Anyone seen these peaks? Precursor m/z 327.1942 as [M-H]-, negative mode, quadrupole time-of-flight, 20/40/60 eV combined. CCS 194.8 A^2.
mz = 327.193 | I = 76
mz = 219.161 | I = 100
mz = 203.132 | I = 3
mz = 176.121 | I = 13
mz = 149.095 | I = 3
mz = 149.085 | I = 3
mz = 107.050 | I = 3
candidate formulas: C9H26ClFN10 (+0.1 ppm), C17H24N6O (+1.0 ppm), C17H32N2S2 (+2.4 ppm); 25 CHNOPSFCl formulas within 10 ppm
formula: C17H24N6O
fragments: 219.161 C12H19N4-, 176.121 C10H14N3-
smiles: CC(C)c1n[nH]c(C2CN(C(=O)Cn3cccn3)CC2C2CC2)n1
